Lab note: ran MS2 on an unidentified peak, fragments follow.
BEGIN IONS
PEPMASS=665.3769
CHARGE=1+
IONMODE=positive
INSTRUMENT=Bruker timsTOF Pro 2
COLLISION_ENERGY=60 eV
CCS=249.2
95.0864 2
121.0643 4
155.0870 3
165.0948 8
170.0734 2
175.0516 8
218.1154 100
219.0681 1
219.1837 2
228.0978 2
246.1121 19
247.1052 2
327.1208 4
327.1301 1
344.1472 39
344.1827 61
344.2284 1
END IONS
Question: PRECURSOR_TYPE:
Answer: [2M+Na]+
Question: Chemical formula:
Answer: C18H27NO4
Question: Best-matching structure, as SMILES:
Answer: COc1cc(C)c(CN(C)C(=O)C2(O)CCCCC2)cc1OC
